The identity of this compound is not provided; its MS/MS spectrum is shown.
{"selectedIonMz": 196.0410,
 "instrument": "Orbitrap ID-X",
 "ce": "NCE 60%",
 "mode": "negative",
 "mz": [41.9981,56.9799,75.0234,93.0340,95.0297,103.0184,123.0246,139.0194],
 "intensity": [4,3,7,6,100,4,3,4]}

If [M-H]- is correct, the neutral compound is 196.0410 + 1.0073 = 197.0483 Da.
Considering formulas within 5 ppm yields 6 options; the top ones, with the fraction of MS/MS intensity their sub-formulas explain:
C4H9ClFN5O +1.6 ppm, 21%
C7H10F3NS -1.7 ppm, 79%
C9H8FNO3 -2.8 ppm, 98%
C12H7NO2 +3.0 ppm, 16%
Peak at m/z 103.0184: consistent with C7H3O- from C9H8FNO3, impossible for C7H10F3NS.
Fragment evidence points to C9H8FNO3; deviation -2.8 ppm, 6 rings plus double bonds.
Interpreting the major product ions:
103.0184 C7H3O-, loss of C2H4FNO2
95.0297 C6H4F-, loss of C3H3NO3
75.0234 C6H3-, loss of C3H4FNO3
41.9981 CNO-, loss of C8H7FO2; cyanate
These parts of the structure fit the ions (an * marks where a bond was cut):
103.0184 *C(=O)c1ccc(*)cc1
95.0297 *c1ccc(F)cc1
75.0234 *c1ccc(*)cc1
What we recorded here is p-Fluorohippuric acid, with formula C9H8FNO3 and SMILES C(=O)(NCC(=O)O)c1ccc(F)cc1.
